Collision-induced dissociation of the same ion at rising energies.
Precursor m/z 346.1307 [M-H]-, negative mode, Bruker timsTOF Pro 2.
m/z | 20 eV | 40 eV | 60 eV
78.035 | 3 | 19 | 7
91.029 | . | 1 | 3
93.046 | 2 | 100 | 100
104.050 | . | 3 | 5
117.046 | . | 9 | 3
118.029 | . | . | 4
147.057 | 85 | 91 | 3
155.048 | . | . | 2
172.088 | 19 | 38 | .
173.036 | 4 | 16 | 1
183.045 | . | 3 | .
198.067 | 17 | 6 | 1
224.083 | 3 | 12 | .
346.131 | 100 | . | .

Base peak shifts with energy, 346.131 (C19H16N5O2-) first, then 93.046 (C5H5N2-) at the top of the ramp.
Main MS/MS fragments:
224.083 C13H10N3O-; 198.067 C11H8N3O-; 173.036 C9H5N2O2-; 172.088 C10H10N3-; 147.057 C8H7N2O-; 93.046 C5H5N2-; 78.035 C5H4N-
Based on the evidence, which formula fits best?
C19H17N5O2
Proposed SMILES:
c1ccnc(-n2ncc(C(=O)Nc3ccc4c(c3)C(=O)NC4)c2CC)c1
